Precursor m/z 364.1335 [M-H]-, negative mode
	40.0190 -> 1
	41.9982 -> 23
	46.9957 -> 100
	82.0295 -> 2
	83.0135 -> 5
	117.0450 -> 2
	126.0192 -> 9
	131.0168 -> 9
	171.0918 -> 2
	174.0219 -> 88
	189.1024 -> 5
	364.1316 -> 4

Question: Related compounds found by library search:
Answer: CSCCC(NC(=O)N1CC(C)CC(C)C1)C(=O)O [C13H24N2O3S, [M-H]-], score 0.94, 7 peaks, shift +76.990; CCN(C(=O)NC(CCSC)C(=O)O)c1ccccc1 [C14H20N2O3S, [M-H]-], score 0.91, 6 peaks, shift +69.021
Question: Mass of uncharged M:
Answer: 365.1409
Question: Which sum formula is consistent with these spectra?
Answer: C17H23N3O4S
Question: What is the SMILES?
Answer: c1cccc2c1N(C(=O)NC(CCSC)C(=O)O)C(C(C)C)C(=O)N2
Question: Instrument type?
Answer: Orbitrap ID-X, MSn scans merged into one pseudo-MS2
Question: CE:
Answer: stepped or merged NCE 15/20/40/60
